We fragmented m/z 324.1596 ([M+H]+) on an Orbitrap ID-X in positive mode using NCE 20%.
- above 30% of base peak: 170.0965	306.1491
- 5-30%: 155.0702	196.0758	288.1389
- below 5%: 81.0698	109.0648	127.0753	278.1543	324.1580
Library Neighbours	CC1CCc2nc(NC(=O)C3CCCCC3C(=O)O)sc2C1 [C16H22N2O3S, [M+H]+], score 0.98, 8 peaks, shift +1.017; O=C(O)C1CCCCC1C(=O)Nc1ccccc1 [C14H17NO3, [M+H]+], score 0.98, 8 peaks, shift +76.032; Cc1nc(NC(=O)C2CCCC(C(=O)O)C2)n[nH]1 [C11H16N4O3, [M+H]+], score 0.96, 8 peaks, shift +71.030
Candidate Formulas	C12H23ClFN5O2 (-0.3 ppm), C20H21NO3 (+0.6 ppm), C14H22N5O2P (+3.8 ppm), C15H21F4NO2 (+4.6 ppm); 17 CHNOPSFCl formulas within 5 ppm
Formula	C20H21NO3
Fragments	306.1491 C20H20NO2+; 170.0965 C12H12N+; 155.0702 C8H11O3+
Neutral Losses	H2O (water) to 306.1491
Smiles	c1ccc(-c2ccccc2NC(=O)C2CCCCC2C(=O)O)cc1
Name	2-[([1,1'-biphenyl]-2-ylamino)carbonyl]cyclohexanecarboxylic acid
